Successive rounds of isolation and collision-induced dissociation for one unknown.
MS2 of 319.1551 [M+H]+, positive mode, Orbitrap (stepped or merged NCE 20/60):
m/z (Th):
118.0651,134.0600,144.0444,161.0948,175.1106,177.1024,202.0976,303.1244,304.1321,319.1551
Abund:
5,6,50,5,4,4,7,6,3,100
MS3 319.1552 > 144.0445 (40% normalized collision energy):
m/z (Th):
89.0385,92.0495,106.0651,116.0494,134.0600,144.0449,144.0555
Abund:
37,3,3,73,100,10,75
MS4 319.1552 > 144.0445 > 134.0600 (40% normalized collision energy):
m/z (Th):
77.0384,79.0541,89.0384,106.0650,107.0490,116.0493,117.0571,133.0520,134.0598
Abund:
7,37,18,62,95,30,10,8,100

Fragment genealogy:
C19H19N4O+ -(C10H13N3)-> C9H6NO+
formula	C19H18N4O
smiles	CC(C)c1nc2ccc(NC(=O)c3cccc4[nH]ccc34)cc2[nH]1
name	EiM08-38465
